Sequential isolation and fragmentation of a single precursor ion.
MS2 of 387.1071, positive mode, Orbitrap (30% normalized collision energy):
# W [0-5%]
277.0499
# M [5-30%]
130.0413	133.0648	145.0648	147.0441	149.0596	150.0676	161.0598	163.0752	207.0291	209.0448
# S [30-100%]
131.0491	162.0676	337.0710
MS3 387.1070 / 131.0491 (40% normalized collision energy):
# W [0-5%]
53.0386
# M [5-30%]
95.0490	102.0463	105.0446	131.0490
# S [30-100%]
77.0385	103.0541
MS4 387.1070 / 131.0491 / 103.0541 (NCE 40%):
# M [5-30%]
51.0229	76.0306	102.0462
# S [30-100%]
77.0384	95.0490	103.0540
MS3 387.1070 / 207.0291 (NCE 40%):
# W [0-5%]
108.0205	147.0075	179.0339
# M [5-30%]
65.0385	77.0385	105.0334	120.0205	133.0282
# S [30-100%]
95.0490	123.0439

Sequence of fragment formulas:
C20H19O8+, minus C11H12O7 gives C9H7O+, minus CO gives C8H7+
C20H19O8+, minus C10H12O3 gives C10H7O5+
1. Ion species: [M+H]+
2. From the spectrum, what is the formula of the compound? C20H18O8
3. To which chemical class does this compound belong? Lignans, neolignans and related compounds / Coumarinolignans
4. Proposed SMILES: COc1cc(C2Oc3c(OC)cc4ccc(=O)oc4c3OC2CO)ccc1O
5. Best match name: Cleomiscosin A
6. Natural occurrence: Hibiscus taiwanensis, Brucea javanica and others
